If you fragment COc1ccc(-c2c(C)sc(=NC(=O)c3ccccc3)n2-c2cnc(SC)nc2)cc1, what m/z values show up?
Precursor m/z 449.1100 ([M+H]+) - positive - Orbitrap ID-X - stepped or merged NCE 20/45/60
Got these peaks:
Ion m/z, Int. (%), label
53.038, 2, 
77.038, 5, C6H5+
95.049, 22, C6H7O+
105.033, 100, C7H5O+
449.110, 17, C23H21N4O2S2+
